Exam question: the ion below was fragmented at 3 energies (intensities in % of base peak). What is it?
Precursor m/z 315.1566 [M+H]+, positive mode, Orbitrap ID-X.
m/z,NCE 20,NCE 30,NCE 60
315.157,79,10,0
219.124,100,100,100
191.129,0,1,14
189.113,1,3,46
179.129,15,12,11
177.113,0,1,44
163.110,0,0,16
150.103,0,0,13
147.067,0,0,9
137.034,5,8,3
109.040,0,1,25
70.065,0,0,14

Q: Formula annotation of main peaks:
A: 219.124 C11H15N4O+; 191.129 C10H15N4+; 189.113 C10H13N4+; 179.129 C9H15N4+; 177.113 C9H13N4+; 163.110 C9H13N3+; 150.103 C8H12N3+; 109.040 C5H5N2O+
Q: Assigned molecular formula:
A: C15H18N6O2
Q: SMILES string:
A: O=C(COc1ncccn1)NCc1nccc(N2CCCC2)n1
